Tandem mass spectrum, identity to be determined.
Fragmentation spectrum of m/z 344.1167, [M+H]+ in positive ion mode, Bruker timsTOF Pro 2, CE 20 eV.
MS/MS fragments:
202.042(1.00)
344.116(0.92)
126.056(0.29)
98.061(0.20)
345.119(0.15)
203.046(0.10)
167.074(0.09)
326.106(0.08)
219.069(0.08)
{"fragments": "202.042 C12H9ClN+; 126.056 C6H8NO2+; 98.061 C5H8NO+", "formula": "C18H18ClN3O2", "rdbe": "11", "smiles": "O=C(CN1CCCC1=O)NC(c1cccc(Cl)c1)c1ccccn1"}
